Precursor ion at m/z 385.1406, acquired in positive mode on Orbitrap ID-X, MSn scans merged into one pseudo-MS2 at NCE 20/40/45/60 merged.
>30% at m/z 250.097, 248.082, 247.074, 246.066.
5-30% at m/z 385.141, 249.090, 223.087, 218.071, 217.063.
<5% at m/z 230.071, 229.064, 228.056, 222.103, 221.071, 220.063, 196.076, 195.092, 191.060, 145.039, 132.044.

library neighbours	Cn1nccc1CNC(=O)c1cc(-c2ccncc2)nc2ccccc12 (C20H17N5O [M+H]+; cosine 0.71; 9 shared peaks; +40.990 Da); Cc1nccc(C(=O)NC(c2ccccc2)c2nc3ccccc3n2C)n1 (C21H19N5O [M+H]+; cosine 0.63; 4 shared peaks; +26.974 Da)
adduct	[M+H]+
formula	C21H16N6O2
fragments	250.097 C15H12N3O+, 248.082 C15H10N3O+, 222.103 C14H12N3+, 218.071 C14H8N3+, 132.044 C8H6NO+
rdbe	17
smiles	O=C(Nc1cccc(Cn2nc3ccccn3c2=O)c1)c1ccc2cncn2c1
